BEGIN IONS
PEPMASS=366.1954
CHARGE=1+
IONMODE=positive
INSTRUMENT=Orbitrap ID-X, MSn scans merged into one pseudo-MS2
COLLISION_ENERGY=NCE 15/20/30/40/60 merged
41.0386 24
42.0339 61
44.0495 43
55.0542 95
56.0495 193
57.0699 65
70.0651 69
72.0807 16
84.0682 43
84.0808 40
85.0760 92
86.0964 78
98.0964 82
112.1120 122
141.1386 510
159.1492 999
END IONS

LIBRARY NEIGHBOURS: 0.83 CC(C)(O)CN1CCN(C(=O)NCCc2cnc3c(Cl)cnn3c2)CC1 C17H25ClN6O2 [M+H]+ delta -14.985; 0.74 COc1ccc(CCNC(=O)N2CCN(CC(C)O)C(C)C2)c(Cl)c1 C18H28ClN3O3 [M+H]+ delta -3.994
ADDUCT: [M+H]+
NEUTRAL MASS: 365.1870
FORMULA: C19H28ClN3O2
PRECURSOR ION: C19H29ClN3O2+
SMILES: CC(C)(O)CN1CCN(C(=O)NC2CC(c3ccc(Cl)cc3)C2)CC1
